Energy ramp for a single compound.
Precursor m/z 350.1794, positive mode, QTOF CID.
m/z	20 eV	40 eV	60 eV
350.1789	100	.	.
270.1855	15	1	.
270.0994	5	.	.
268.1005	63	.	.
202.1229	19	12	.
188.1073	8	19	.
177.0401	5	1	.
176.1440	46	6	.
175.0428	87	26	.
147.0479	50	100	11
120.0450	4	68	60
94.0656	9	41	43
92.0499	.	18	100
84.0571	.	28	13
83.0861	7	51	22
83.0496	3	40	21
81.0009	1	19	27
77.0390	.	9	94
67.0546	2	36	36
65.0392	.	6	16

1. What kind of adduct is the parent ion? [M+H]+
2. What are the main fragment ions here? 188.1073 C12H14NO+; 176.1440 C12H18N+; 175.0428 C7H11O3S+; 147.0479 C6H11O2S+; 120.0450 C7H6NO+; 94.0656 C6H8N+; 92.0499 C6H6N+; 84.0571 C5H8O+
3. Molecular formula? C19H27NO3S
4. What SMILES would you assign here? CS(=O)(=O)CC1(CC(=O)N(c2ccccc2)C2CCCCC2)CC1
